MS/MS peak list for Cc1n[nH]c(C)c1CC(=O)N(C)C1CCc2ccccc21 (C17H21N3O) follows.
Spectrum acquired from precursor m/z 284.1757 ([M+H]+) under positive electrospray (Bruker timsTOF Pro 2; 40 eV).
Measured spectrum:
68.050 : 23 / 69.058 : 25 / 91.055 : 82 / 109.077 : 861 / 115.055 : 205
117.070 : 999 / 137.071 : 182 / 168.114 : 82 / 284.176 : 23
Ion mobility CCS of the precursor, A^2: 175.4
